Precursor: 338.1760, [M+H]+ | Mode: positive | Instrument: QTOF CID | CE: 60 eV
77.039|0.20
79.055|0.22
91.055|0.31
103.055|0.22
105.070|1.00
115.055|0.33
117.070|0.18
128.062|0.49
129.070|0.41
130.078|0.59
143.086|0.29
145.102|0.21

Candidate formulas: C21H23NO3 (+2.8 ppm), C13H24F5NO3 (+3.2 ppm), C15H25F2NO5 (-4.0 ppm); 35 CHNOPSFCl formulas within 10 ppm. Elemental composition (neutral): C21H23NO3. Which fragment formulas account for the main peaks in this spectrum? 130.078 C10H10+, 128.062 C10H8+, 105.070 C8H9+. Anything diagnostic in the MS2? 91.055 = benzyl/tropylium, 77.039 = phenyl. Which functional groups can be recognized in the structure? carboxylic acid, amide, benzene ring. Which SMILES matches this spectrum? Cc1cccc(CC2CN(C(=O)CC(C(=O)O)c3ccccc3)C2)c1.
